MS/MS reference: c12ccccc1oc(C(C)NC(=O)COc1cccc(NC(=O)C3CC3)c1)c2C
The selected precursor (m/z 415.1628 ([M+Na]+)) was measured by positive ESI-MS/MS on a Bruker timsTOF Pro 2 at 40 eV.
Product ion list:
strong (>30%): 159.081 [C11H11O+] 257.091 [C12H14N2NaO3+]
medium (5-30%): 159.087 334.129 [C18H19N2NaO3+] 415.158
